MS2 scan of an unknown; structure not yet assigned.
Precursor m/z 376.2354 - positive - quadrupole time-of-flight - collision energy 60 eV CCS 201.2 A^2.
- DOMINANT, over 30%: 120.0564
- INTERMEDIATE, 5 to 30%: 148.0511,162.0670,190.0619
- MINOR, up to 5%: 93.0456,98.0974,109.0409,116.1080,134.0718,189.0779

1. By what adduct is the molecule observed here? [M+H]+
2. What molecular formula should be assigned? C19H29N5O3
3. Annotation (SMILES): O1C(C)CN(C(C)(C)CNC(=O)c2nc(-c3cnn(C)c3)oc2C)CC1C
